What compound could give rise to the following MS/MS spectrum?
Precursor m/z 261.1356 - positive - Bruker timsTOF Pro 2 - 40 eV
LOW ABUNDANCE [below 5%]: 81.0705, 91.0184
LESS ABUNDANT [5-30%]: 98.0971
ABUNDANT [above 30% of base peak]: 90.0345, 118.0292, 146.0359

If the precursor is [M+H]+, then M = 261.1356 - 1.0073 = 260.1283 Da.
Note: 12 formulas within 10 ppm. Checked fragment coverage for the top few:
C8H19F3N4S +0.3 ppm, 72%
C13H16N4O2 +3.8 ppm, 100%
C8H17ClN8 +7.1 ppm, 73%
Fragment-based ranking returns C13H16N4O2; error = +3.8 ppm, RDBE = 8.
Given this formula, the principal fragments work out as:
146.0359 C7H4N3O+, loss of C6H13NO
98.0971 C6H12N+, loss of C7H5N3O2
The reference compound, CCC1(O)CCN(C(=O)c2ccc3[nH]nnc3c2)C1, has the formula C13H16N4O2.
Spatial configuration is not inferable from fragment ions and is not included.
